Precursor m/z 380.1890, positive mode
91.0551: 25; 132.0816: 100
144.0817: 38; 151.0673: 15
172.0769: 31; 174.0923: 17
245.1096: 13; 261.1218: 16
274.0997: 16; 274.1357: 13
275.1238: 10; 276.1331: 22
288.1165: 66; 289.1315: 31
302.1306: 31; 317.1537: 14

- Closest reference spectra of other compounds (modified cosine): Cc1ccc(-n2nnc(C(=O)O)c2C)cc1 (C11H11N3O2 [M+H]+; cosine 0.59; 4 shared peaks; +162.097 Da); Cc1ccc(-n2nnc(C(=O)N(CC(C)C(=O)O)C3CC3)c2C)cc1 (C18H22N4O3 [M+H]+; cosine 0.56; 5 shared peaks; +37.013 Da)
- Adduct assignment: [M+H]+
- Mass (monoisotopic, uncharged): 379.1808
- What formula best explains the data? C21H22FN5O
- Precursor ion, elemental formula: C21H23FN5O+
- Can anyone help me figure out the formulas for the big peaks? 317.1537 C20H19N3O+, 302.1306 C19H16N3O+, 274.0997 C17H12N3O+, 174.0923 C11H12NO+, 172.0769 C11H10NO+, 151.0673 C8H8FN2+
- Give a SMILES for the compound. Cc1ccc(-n2nnc(C(=O)N3CCCN(C)c4ccc(F)cc43)c2C)cc1
- Instrument: Bruker timsTOF Pro 2
- Which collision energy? 40 eV
- CCS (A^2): 191.6
